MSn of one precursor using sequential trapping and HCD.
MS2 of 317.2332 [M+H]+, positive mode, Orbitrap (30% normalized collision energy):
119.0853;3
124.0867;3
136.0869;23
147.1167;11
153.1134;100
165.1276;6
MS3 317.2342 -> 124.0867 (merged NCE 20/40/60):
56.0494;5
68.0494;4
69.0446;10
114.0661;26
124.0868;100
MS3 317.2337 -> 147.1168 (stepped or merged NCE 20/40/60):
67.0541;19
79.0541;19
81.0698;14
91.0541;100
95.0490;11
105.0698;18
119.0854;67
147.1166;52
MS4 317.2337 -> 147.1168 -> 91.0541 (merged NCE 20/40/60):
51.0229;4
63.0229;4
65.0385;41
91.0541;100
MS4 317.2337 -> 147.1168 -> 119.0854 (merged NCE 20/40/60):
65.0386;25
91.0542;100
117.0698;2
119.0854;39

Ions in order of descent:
C18H29N4O+ -(C12H19NO)-> C6H10N3+
C18H29N4O+ -(C7H14N4O)-> C11H15+ -(C4H8)-> C7H7+
C18H29N4O+ -(C7H14N4O)-> C11H15+ -(C2H4)-> C9H11+
What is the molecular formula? C18H28N4O. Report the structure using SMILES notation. Cn1nc(C2CC2)nc1CNC1(CO)C2CC3CC(C2)CC1C3.
